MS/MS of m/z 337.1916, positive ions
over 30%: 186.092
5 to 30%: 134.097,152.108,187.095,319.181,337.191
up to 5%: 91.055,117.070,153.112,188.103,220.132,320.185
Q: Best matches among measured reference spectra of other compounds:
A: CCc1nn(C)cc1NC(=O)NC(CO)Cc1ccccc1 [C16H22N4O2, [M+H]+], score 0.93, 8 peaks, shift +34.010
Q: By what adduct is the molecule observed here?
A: [M+H]+
Q: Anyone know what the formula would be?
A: C21H24N2O2
Q: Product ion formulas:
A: 319.181 C21H23N2O+; 186.092 C12H12NO+; 152.108 C9H14NO+; 134.097 C9H12N+; 117.070 C9H9+
Q: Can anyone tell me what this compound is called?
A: N-(2-hydroxy-3-phenylpropyl)-4-(1H-indol-3-yl)butanamide
Q: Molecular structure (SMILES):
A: O=C(CCCc1c[nH]c2ccccc12)NCC(O)Cc1ccccc1
Q: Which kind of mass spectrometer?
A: Bruker timsTOF Pro 2
Q: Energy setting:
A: 20 eV
Q: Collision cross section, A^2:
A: 176.1
